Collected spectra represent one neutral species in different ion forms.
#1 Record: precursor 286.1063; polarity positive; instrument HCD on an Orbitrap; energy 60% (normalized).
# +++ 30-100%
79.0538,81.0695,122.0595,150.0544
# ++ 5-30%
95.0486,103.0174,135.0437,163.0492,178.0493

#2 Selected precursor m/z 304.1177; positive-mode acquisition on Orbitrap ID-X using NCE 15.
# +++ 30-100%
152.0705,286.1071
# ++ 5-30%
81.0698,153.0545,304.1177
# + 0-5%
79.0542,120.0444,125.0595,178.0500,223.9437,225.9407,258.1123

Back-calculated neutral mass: 303.1096 from 286.1063 as [M+H-H2O]+, 303.1104 from 304.1177 as [M+H]+.
Formula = C16H17NO5
Fragments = from the [M+H]+ precursor, 286.1071 C16H16NO4+, 153.0545 C8H9O3+, 152.0705 C8H10NO2+, 120.0444 C7H6NO+, 81.0698 C6H9+
Smiles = COC(=O)c1ccc(NC(=O)C2CC=CCC2C(=O)O)cc1
